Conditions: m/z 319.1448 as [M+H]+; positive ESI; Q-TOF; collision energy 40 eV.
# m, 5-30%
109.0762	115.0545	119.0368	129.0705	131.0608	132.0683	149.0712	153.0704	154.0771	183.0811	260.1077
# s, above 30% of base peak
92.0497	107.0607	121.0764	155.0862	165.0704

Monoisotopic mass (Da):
318.1368
What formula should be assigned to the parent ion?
C20H19N2O2+
Assign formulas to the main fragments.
155.0862 C12H11+, 107.0607 C6H7N2+, 92.0497 C6H6N+
What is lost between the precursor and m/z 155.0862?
C8H8N2O2
What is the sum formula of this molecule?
C20H18N2O2
DBE:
13
Candidate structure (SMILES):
O=C(COc1ccccc1-c1ccccc1)NCc1ccccn1
What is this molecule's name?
2-{[1,1'-biphenyl]-2-yloxy}-N-[(pyridin-2-yl)methyl]acetamide
